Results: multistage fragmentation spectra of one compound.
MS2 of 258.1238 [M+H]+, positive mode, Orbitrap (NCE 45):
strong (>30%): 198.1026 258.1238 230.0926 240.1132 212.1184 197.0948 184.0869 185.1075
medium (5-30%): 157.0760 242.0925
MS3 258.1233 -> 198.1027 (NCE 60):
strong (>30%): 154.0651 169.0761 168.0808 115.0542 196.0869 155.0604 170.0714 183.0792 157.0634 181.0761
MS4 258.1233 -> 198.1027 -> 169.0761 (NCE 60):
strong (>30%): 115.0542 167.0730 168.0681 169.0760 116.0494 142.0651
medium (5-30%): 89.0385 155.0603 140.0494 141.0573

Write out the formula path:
C14H16N3O2+ -(C2H4O2)-> C12H12N3+ -(CH3N)-> C11H9N2+
Formula:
C14H15N3O2
Predicted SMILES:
Cn1nc(C2CC2)c2c(C(=O)O)cc(C3CC3)nc21
